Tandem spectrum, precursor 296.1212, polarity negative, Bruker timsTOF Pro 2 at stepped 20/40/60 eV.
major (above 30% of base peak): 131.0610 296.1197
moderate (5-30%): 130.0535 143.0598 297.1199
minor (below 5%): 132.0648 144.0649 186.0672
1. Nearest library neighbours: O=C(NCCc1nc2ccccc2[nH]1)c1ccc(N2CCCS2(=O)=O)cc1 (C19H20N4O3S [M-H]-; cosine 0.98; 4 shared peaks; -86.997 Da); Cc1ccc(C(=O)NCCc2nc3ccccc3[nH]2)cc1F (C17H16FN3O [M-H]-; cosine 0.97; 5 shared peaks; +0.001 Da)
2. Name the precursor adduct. [M-H]-
3. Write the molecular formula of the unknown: C17H16FN3O
4. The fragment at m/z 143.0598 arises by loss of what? C8H8FNO
5. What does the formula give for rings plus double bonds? 11
6. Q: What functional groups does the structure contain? amide; benzene ring; imidazole; aryl fluoride
7. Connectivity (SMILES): Cc1ccc(F)cc1C(=O)NCCc1nc2ccccc2[nH]1
